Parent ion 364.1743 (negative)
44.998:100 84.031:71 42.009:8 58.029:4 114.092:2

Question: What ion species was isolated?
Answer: [M+HCOO]-
Question: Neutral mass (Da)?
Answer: 319.1757
Question: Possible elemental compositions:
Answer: C16H24F3NO2 (+0.6 ppm), C14H21N7O2 (+1.3 ppm), C9H24F3N7S (-1.6 ppm), C14H29N3OS2 (+2.8 ppm), C13H25F4NO3 (-3.0 ppm); 11 CHNOPSFCl formulas within 5 ppm
Question: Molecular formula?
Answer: C14H21N7O2
Question: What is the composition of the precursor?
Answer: C15H22N7O4-
Question: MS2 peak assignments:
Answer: 84.031 CH2N5-, 58.029 C2H4NO-
Question: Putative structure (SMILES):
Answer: CC(C)(C)NC(=O)COc1ccc(CNn2nnnc2N)cc1
Question: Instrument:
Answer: Orbitrap ID-X
Question: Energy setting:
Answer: 60% (normalized)
